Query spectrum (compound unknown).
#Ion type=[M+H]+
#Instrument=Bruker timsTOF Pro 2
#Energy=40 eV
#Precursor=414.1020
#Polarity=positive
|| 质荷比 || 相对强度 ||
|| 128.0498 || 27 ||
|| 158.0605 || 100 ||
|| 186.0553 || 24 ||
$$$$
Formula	C21H17ClFN3O3
Groups	amide, lactam, benzene ring, pyridine, aryl fluoride, aryl chloride
Smiles	O=C(Cn1ccc2ccccc2c1=O)NC1CC(=O)N(c2ccc(Cl)c(F)c2)C1
